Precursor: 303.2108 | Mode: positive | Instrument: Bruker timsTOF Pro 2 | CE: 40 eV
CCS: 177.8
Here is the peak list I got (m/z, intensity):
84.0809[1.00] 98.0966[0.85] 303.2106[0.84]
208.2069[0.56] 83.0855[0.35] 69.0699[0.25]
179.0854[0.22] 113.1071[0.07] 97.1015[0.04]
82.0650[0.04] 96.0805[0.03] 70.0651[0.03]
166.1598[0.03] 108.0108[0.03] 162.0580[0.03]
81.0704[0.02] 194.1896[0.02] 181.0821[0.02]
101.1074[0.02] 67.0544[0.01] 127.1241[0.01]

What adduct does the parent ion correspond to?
[M+H]+
Which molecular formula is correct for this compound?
C15H30N2O2S
Connectivity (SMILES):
CS(=O)(=O)NC1CCCN(CCC2CCCCCC2)C1
